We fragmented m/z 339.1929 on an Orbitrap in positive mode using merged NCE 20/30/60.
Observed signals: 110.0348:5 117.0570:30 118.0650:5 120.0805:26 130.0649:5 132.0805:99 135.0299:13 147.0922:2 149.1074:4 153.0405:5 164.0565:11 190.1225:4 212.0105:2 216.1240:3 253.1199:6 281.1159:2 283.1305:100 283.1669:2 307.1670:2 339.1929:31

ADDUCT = [M+H]+
NEUTRAL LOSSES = C4H8 (butene) to 283.1305
FORMULA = C18H22N6O
RDBE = 11
GROUPS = pyridine, pyrrolidine, pyrazole, pyrimidine
SMILES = CC(C)(C)n1ncc2c(=O)[nH]c(N3CCC(c4ccccn4)C3)nc21
